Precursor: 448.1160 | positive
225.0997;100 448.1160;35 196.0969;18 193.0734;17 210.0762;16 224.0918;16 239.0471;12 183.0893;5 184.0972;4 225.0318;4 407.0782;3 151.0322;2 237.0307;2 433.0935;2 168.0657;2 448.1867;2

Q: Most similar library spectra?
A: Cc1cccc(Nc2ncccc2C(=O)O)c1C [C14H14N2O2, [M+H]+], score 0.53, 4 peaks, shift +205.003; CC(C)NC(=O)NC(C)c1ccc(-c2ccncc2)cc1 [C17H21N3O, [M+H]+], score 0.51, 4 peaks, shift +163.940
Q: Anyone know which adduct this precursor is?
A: [M+H]+
Q: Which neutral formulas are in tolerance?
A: C22H22ClNO7 (+0.5 ppm), C21H22NO8P (+0.9 ppm), C11H25Cl2F2N5O7 (-2.7 ppm), C16H22F4NO7P (+3.9 ppm), C13H21N9O5S2 (-4.4 ppm); 140 CHNOPSFCl formulas within 5 ppm
Q: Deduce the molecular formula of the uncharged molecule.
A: C22H22ClNO7
Q: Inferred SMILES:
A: COc1cc(NC(=O)COc2cc3oc(=O)c(C)c(C)c3cc2Cl)cc(OC)c1OC
Q: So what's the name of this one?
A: 2-[(6-chloro-3,4-dimethyl-2-oxo-2H-chromen-7-yl)oxy]-N-(3,4,5-trimethoxyphenyl)acetamide
Q: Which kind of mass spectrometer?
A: Orbitrap ID-X
Q: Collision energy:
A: NCE 20%
